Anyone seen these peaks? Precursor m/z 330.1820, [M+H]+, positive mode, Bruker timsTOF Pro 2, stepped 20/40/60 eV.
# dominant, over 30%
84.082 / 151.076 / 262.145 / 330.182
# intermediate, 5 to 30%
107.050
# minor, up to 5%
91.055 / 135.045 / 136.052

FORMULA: C18H23N3O3
SMILES: COc1ccc(CC(=O)N2CCCC(n3ccnc3)C2)cc1OC
NAME: 2-(3,4-dimethoxyphenyl)-1-[3-(1H-imidazol-1-yl)piperidin-1-yl]ethan-1-one
